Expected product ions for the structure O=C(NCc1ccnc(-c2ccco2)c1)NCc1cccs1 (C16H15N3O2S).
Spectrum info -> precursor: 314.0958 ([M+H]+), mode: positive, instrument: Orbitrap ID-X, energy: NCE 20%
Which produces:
148.0756 : 2 / 201.0659 : 38 / 217.0846 : 5 / 314.0958 : 100
